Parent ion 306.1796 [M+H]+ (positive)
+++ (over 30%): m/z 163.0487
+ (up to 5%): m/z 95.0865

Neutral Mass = 305.1715
Formula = C14H22F3N3O
Fragments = 163.0487 C6H6F3N2+
Smiles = CN(Cc1cnn(C)c1C(F)(F)F)C1CCC(CO)CC1
Instrument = Bruker timsTOF Pro 2
Collision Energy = 40 eV
Ccs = 165.8
